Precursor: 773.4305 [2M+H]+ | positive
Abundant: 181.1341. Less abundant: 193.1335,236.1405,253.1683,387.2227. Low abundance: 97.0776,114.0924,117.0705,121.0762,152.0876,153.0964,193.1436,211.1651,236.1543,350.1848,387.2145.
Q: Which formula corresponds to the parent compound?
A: C21H27FN4O2
Q: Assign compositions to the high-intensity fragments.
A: 193.1335 C11H17N2O+
Q: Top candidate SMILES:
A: CCn1nccc1C1OCCCC1CNC(=O)NC1c2ccccc2CC1F
Q: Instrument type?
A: Bruker timsTOF Pro 2
Q: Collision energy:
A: 60 eV
Q: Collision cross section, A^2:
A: 272.8
